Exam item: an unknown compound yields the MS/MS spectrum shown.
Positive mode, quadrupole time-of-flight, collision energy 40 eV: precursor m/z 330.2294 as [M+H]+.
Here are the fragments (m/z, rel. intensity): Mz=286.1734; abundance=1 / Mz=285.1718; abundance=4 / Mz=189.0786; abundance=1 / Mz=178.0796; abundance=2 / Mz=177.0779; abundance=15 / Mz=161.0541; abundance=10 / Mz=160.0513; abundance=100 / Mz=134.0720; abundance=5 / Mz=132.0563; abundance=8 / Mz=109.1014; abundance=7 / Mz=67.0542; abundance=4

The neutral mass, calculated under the [M+H]+ assumption, is 330.2294 - 1.0073 = 329.2221 Da.
11 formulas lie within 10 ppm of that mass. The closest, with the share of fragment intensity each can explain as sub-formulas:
C10H29ClFN9 +0.8 ppm, 67%
C18H27N5O +1.7 ppm, 92%
C18H35NS2 +3.1 ppm, 20%
Going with C18H27N5O here - most fragments fit it, +1.7 ppm off, RDBE 8.
Main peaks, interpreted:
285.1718 C16H21N4O+, loss of dimethylamine or ethylamine (C2H7N)
177.0779 C8H9N4O+, loss of C10H19N
160.0513 C8H6N3O+, loss of C10H22N2
134.0720 C7H8N3+, loss of C11H20N2O
132.0563 C7H6N3+, loss of C11H22N2O
109.1014 C8H13+, loss of C10H15N5O
67.0542 C5H7+, loss of C13H21N5O
The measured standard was N-[2-cyclohexyl-2-(dimethylamino)ethyl]-3-methyl-3H-imidazo[4,5-b]pyridine-6-carboxamide (C18H27N5O), SMILES CN(C)C(CNC(=O)c1cnc2c(c1)ncn2C)C1CCCCC1.
